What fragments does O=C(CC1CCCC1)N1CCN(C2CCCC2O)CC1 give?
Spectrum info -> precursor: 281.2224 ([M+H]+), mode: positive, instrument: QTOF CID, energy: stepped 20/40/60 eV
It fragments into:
67.0546|28 "C5H7+"
83.0858|155 "C6H11+"
87.0919|130 "C4H11N2+"
110.0970|34 "C7H12N+"
128.1076|45 "C7H14NO+"
153.1391|121 "C9H17N2+"
154.1236|36 "C9H16NO+"
169.1345|37 "C9H17N2O+"
171.1500|745 "C9H19N2O+"
180.1387|59 "C11H18NO+"
238.1804|78 "C14H24NO2+"
281.2229|999 "C16H29N2O2+"
